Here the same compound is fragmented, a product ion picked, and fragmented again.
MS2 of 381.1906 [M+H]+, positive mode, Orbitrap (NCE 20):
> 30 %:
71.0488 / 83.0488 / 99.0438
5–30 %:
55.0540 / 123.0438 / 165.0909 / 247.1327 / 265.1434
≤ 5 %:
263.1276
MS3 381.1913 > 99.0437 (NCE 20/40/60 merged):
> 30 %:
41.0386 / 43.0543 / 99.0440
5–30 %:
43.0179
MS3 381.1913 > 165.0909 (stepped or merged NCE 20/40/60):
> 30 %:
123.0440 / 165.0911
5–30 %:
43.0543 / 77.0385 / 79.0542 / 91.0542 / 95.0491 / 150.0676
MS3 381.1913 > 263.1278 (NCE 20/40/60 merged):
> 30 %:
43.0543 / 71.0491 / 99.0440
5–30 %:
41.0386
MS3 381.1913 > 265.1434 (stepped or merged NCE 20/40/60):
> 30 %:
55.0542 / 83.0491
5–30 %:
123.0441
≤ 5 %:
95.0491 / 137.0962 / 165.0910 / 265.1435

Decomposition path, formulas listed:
C20H29O7+ -(C15H22O5)-> C5H7O2+
C20H29O7+ -(C10H16O5)-> C10H13O2+
C20H29O7+ -(C5H10O3)-> C15H19O4+
C20H29O7+ -(C5H8O3)-> C15H21O4+
formula: C20H28O7
class: Prenol lipids / Monoterpenoids
np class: Terpenoids > Sesquiterpenoids > Germacrane sesquiterpenoids
smiles: O(C(=O)C(C)=CC)C1C=C(CO)C(=O)C(OC(=O)C(C)=CCO)C1C(C)C
reported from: Sphaeranthus confertifolius
